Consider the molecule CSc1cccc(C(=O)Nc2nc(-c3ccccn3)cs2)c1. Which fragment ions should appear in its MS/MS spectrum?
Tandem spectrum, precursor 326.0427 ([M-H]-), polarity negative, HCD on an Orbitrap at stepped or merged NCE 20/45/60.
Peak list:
strong (>30%): 326.0427
medium (5-30%): 311.0184 278.0385 191.0276 177.0119 176.0041 175.0201 134.0063 108.0033
